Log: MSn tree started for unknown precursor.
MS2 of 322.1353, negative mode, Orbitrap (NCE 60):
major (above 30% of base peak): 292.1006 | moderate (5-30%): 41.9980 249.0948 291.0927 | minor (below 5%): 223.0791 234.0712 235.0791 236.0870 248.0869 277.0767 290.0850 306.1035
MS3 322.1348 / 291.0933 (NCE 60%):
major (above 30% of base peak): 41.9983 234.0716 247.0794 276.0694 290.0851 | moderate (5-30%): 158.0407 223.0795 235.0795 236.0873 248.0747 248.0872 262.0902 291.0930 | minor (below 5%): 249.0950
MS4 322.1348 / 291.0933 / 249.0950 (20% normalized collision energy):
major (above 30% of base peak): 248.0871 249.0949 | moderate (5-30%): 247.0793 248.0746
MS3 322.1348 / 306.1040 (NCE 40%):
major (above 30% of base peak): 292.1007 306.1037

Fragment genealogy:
C19H17FN3O-, minus CH5N gives C18H12FN2O-, minus CNO gives C17H12FN-
C19H17FN3O-, minus CH4 gives C18H13FN3O-
adduct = [M-H]-
formula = C19H18FN3O
smiles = CNCc1ccc(-c2[nH]c3cc(F)cc4c3c2CCNC4=O)cc1
name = Rucaparib
